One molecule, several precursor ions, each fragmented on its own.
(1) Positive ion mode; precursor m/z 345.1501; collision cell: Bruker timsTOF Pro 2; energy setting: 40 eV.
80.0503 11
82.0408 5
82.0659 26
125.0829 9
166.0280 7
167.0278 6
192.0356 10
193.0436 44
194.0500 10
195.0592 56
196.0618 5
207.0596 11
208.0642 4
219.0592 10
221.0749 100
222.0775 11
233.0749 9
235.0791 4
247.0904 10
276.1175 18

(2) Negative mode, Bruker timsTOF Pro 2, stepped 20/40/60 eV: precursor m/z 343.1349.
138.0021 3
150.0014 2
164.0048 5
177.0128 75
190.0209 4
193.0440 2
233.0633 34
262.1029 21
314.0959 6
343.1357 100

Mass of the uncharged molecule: 344.1428 from 345.1501 as [M+H]+, 344.1422 from 343.1349 as [M-H]-.
Formula	C16H20N6OS
Fragments	from the [M+H]+ precursor, 276.1175 C14H18N3OS+, 221.0749 C11H13N2OS+, 195.0592 C9H11N2OS+, 193.0436 C9H9N2OS+, 82.0659 C5H8N+
Smiles	CCOc1ccc2nc(N3CCN(Cc4nc[nH]n4)CC3)sc2c1
